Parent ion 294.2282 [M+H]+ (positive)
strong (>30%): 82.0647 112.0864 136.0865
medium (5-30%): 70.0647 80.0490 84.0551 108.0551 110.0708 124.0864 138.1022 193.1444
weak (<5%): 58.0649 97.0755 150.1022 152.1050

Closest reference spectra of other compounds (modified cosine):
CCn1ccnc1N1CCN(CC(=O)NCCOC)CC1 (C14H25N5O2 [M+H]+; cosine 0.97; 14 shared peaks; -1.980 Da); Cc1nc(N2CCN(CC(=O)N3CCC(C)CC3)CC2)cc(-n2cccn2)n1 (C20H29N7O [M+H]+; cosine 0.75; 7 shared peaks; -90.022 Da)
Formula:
C15H27N5O
SMILES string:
CCN(CC)C(=O)CN1CCN(c2nccn2CC)CC1
Which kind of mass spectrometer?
Orbitrap ID-X
Energy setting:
NCE 60%
